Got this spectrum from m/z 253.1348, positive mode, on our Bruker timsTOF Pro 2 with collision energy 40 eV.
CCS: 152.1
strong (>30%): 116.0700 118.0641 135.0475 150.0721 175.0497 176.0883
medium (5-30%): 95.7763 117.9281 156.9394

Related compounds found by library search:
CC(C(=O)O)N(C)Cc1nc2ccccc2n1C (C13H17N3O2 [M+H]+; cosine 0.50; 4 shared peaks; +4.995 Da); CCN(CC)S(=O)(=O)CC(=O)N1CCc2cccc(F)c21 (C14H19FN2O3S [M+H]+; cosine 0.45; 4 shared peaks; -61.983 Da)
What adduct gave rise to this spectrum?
[M+H]+
Neutral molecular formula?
C13H17FN2O2
What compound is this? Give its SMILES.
COCC(=O)N1CCNCC1c1cccc(F)c1
